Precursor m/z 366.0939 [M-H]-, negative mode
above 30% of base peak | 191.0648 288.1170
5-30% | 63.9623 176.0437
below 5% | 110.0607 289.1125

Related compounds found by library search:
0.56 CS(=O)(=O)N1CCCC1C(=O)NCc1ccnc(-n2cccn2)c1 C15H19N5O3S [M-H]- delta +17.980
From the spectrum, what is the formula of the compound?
C16H21N3O3S2
Annotated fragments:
288.1170 C15H18N3OS-, 191.0648 C10H11N2S-, 63.9623 O2S-
Connectivity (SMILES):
CC(C)c1nc2ccc(NC(=O)C3CCCN3S(C)(=O)=O)cc2s1
Instrument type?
Bruker timsTOF Pro 2
Energy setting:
40 eV
CCS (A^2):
203.9
